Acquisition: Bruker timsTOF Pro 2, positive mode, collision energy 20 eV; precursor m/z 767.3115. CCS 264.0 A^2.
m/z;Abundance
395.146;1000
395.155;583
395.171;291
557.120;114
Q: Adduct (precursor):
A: [2M+Na]+
Q: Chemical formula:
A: C19H24N4O2S
